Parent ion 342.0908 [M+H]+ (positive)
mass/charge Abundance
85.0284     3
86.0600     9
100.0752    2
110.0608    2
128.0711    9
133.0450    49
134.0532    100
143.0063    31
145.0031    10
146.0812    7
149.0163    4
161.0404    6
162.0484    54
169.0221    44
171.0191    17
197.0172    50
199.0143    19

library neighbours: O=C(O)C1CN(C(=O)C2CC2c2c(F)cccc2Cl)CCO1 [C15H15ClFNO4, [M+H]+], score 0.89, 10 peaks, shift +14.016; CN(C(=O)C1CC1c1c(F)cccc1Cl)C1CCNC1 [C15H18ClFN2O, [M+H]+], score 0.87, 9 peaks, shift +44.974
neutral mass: 341.0830
formula: C16H17ClFNO4
diagnostic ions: 100.0752 = methylene-morpholinium
rdbe: 8
smiles: O=C(O)CC1CN(C(=O)C2CC2c2c(F)cccc2Cl)CCO1
instrument: Bruker timsTOF Pro 2
collision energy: 40 eV
ccs: 172.1
